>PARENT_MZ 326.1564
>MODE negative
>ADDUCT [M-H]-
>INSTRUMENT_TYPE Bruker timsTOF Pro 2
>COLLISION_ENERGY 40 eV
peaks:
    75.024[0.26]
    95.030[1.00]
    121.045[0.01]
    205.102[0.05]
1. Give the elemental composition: C20H22FNO2
2. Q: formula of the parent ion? C20H21FNO2-
3. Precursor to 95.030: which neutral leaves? C14H17NO2
4. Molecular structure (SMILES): CC(c1ccccc1F)N1CCC(c2ccccc2C(=O)O)CC1
